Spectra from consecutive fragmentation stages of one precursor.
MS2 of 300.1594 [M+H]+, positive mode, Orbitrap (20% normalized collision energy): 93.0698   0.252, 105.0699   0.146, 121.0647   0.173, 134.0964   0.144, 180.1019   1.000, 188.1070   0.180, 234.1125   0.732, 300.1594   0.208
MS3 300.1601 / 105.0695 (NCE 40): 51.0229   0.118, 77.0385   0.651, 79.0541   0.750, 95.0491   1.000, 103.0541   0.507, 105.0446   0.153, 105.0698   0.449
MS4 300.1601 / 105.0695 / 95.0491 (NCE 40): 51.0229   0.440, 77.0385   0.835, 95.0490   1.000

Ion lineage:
C18H22NO3+, minus C10H13NO3 gives C8H9+
What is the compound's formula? C18H21NO3
Connectivity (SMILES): O=C(O)CN(CCc1ccccc1)C(=O)C1CC2C=CC1C2
